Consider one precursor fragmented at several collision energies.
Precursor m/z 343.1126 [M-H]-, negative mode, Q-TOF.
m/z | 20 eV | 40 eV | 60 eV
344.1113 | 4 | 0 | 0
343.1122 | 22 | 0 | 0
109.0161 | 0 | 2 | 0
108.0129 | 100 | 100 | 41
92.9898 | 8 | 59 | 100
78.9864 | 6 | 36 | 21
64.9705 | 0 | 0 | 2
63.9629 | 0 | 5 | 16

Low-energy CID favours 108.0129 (C2H6NO2S-), whereas high-energy CID favours 92.9898 (CH3NO2S-).
{"fragments": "108.0129 C2H6NO2S-, 92.9898 CH3NO2S-, 78.9864 CH3O2S-, 63.9629 O2S-", "formula": "C18H20N2O3S", "smiles": "c1cccc(C2CN(C(=O)CS(=O)(=O)NC)Cc3ccccc32)c1"}
